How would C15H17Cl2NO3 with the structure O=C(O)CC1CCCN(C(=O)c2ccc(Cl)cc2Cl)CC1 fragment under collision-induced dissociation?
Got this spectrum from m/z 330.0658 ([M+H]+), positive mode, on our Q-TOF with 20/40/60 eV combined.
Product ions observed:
peak_mz & Height \\
108.9848 & 43 \\
144.9613 & 199 \\
172.9569 & 999 \\
312.0560 & 52 \\
330.0666 & 179 \\
Collision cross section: 171.3
